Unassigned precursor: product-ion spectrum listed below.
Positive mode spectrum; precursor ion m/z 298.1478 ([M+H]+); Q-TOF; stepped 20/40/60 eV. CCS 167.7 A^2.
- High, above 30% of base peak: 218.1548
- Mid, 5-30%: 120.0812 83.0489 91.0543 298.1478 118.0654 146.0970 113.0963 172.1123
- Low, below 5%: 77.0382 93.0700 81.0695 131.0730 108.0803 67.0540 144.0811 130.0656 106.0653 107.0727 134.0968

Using [M+H]+, the arithmetic 298.1478 - 1.0073 gives 297.1405 Da for M.
formula_candidates=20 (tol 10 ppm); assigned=C15H23NO3S; error=+2.2 ppm; rdbe=5
Top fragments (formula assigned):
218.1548 C14H20NO+, loss of CH4O2S
172.1123 C12H14N+, loss of C3H10O3S
146.0970 C10H12N+, loss of C5H12O3S
120.0812 C8H10N+, loss of C7H14O3S
118.0654 C8H8N+, loss of C7H16O3S
113.0963 C7H13O+, loss of C8H11NO2S
91.0543 C7H7+, loss of C8H17NO3S; benzyl/tropylium
83.0489 C5H7O+, loss of C10H17NO2S
77.0382 C6H5+, loss of C9H19NO3S; phenyl
Portions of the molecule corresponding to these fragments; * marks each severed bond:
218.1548 *Cc1ccccc1NCCC1CCOCC1
113.0963 *CCC1CCOCC1
91.0543 *Cc1ccccc1*
83.0489 *C1CCOCC1
Identified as c1ccc(CS(C)(=O)=O)c(NCCC2CCOCC2)c1 (molecular formula C15H23NO3S).
